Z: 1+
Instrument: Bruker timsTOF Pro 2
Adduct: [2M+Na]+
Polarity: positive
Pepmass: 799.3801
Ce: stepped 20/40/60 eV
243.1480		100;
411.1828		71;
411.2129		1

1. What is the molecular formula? C20H28N4O2S
2. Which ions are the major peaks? 411.1828 C20H28N4NaO2S+
